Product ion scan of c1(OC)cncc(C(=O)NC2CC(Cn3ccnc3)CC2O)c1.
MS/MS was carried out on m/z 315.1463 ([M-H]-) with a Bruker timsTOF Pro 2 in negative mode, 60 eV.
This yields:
mz: 67.0309 93.0219 94.0297 108.0448 133.0389 157.0406 163.0501 185.0358
Relative: 71 100 15 19 4 3 9 3
ion: [C3H3N2-] - [C5H4NO-] [C6H6NO-] [C7H5N2O-] [C9H5N2O-] [C8H7N2O2-] -
CCS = 181.7
